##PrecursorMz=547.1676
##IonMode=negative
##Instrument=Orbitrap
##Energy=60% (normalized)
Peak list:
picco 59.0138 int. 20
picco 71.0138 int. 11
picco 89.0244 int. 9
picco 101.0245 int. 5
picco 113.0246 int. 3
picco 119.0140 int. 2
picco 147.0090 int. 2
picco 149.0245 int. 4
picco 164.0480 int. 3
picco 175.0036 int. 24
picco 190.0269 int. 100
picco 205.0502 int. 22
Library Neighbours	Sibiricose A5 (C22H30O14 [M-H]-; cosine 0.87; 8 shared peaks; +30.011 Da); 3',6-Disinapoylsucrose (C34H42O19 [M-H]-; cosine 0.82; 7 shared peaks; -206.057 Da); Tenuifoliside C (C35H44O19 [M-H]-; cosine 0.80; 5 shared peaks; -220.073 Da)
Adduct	[M-H]-
Candidate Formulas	C16H29ClF3N10O4P (-0.5 ppm), C21H38Cl2F4O5S (-0.8 ppm), C23H32O15 (+1.4 ppm), C26H22F2N8O4 (+3.0 ppm), C23H24ClF3N10O (-4.8 ppm); 300 CHNOPSFCl formulas within 5 ppm
Formula	C23H32O15
Precursor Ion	C23H31O15-
Fragments	205.0502 C11H9O4-; 190.0269 C10H6O4-; 89.0244 C3H5O3-; 71.0138 C3H3O2-; 59.0138 C2H3O2-
Smiles	C(O)C1OC(OC2(CO)OC(CO)C(O)C2OC(=O)C=Cc2cc(OC)c(O)c(OC)c2)C(O)C(O)C1O
Name	Sibiricose A6
Main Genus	Polygala
